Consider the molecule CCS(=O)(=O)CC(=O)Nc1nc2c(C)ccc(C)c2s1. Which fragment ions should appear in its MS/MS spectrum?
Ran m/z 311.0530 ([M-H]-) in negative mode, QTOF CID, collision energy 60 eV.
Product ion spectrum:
63.9634[0.621] = O2S-|78.9867[1.000] = CH3O2S-|103.9585[0.078] = C2O3S-|149.0319[0.044] = C8H7NS-
CCS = 172.7
